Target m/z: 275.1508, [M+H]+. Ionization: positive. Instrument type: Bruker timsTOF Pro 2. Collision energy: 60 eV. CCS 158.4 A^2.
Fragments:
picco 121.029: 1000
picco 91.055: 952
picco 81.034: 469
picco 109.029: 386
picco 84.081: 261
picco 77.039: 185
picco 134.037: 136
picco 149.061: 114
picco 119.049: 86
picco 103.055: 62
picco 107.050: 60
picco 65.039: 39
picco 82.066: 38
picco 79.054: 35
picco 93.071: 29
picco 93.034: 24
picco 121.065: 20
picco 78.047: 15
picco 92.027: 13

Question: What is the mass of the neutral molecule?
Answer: 274.1430
Question: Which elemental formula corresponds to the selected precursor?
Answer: C14H19N4O2+
Question: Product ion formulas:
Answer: 121.029 C7H5O2+; 109.029 C6H5O2+; 91.055 C7H7+; 84.081 C5H10N+; 81.034 C5H5O+
Question: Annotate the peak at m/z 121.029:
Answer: C7H5O2+
Question: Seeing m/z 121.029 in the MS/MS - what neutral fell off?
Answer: C7H14N4
Question: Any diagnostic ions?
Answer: 77.039 = phenyl
Question: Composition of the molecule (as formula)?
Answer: C14H18N4O2
Question: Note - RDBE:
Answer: 8
Question: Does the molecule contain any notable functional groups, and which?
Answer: tertiary amine; benzene ring
Question: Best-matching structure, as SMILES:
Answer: CN(Cc1ncnn1C)CC1COc2ccccc2O1
